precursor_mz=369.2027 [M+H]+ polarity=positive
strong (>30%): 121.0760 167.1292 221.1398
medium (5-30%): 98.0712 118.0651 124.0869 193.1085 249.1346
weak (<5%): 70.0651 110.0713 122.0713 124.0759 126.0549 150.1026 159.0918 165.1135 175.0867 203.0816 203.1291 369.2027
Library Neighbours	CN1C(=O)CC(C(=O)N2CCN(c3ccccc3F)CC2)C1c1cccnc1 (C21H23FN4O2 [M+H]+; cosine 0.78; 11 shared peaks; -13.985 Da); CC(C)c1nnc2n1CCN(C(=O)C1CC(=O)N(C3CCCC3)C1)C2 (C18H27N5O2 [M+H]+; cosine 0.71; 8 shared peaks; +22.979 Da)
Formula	C19H24N6O2
Precursor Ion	C19H25N6O2+
Groups	amide, lactam, pyridine, piperazine, imidazole
Smiles	CN1C(=O)CC(C(=O)N2CCN(c3nccn3C)CC2)C1c1cccnc1
Instrument	Orbitrap ID-X
Collision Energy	45% (normalized)
